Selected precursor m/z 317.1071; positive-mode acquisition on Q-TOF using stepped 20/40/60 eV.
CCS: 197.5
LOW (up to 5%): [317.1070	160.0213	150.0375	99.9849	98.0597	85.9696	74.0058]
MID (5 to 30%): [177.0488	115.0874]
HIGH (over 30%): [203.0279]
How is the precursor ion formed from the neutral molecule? [M+H]+
Elemental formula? C15H16N4O2S
Tentative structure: O=C1CCC(NC(=O)Nc2cc(-c3ccccc3)ns2)CN1
